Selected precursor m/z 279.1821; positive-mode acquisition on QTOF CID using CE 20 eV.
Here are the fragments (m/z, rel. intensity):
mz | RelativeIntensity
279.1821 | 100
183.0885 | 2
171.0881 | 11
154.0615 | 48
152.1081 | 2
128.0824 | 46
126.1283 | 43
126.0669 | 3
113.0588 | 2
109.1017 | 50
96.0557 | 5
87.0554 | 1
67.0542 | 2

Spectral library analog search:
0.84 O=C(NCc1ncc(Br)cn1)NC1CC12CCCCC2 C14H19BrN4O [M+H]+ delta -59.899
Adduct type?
[M+H]+
Which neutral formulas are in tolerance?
C14H22N4O2 (+2.0 ppm), C14H30OS2 (+3.7 ppm), C9H23ClN8 (+5.0 ppm); 7 CHNOPSFCl formulas within 10 ppm
Composition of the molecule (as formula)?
C14H22N4O2
Top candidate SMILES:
COc1nn(C)cc1NC(=O)NCC1CCC=CCC1
